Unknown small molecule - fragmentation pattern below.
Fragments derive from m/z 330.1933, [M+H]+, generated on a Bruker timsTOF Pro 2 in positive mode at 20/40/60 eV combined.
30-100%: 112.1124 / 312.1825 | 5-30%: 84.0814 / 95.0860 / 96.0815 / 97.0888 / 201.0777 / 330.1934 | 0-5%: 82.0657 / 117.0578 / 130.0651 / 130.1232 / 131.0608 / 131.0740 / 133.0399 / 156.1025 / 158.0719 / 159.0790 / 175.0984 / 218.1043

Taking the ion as [M+H]+, the neutral mass is 330.1933 - 1.0073 = 329.1860 Da.
26 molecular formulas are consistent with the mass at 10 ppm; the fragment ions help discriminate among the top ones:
C15H28N3O3P -2.4 ppm, 96%
C17H23N5O2 +2.6 ppm, 100%
C16H28ClN3O2 -3.0 ppm, 95%
C17H31NOS2 +4.0 ppm, 93%
C16H27NO6 +6.6 ppm, 95%
Final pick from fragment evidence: C17H23N5O2, at +2.6 ppm, RDBE 9.
Interpretation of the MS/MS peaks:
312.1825 C17H22N5O+, loss of water (H2O)
218.1043 C10H12N5O+, loss of C7H12O
201.0777 C10H9N4O+, loss of C7H15NO
175.0984 C9H11N4+, loss of C8H13NO2
112.1124 C7H14N+, loss of C10H10N4O2
97.0888 C6H11N+, loss of C11H13N4O2
96.0815 C6H10N+, loss of C11H14N4O2
95.0860 C7H11+, loss of C10H13N5O2
84.0814 C5H10N+, loss of C12H14N4O2
Rough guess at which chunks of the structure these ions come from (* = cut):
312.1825 *C(C)(C)C1CCCN1C(=O)NCc1ccnc(-n2cccn2)c1
218.1043 *N(*)C(=O)NCc1ccnc(-n2cccn2)c1
201.0777 *C(=O)NCc1ccnc(-n2cccn2)c1
175.0984 *NCc1ccnc(-n2cccn2)c1
All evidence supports C17H23N5O2 with the connectivity CC(C)(O)C1CCCN1C(=O)NCc1ccnc(-n2cccn2)c1.
